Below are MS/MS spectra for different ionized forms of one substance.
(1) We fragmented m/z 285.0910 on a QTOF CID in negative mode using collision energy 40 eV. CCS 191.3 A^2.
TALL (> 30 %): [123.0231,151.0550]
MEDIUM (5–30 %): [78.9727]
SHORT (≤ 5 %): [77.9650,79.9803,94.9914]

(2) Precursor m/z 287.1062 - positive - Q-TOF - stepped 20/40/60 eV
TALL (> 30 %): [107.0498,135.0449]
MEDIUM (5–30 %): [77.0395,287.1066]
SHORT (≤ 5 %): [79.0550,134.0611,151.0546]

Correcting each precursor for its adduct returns 286.0983 from 285.0910 as [M-H]-; 286.0989 from 287.1062 as [M+H]+.
What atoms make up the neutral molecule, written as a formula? C12H18N2O4S
Key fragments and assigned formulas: from the [M+H]+ precursor, 135.0449 C8H7O2+, 134.0611 C8H8NO+, 107.0498 C7H7O+, 77.0395 C6H5+
Putative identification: 4-{[(diethylsulfamoyl)amino]methyl}benzoic acid
SMILES: CCN(CC)S(=O)(=O)NCc1ccc(C(=O)O)cc1
